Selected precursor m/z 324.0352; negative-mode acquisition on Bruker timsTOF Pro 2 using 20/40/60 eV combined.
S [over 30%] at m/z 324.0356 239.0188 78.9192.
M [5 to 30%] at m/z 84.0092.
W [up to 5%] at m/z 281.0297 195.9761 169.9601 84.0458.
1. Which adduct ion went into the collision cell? [M-H]-
2. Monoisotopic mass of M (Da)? 325.0426
3. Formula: C13H16BrN3O2
4. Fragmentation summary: 281.0297 C12H14BrN2O-, 239.0188 C10H12BrN2-, 84.0092 C3H2NO2-, 78.9192 Br-
5. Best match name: 3-[4-(3-bromophenyl)piperazin-1-yl]-3-oxopropanamide
6. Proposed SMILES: NC(=O)CC(=O)N1CCN(c2cccc(Br)c2)CC1
